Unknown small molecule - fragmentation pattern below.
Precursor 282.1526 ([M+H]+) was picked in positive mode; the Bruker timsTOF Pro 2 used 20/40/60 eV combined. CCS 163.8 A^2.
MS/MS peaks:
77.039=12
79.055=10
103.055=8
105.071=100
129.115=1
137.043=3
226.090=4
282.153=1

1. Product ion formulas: 105.071 C8H9+; 79.055 C6H7+; 77.039 C6H5+
2. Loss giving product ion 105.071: C7H15NO2S
3. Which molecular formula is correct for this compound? C15H23NO2S
4. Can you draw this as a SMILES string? Cc1cccc(CS(=O)C(C)C(=O)NC(C)(C)C)c1
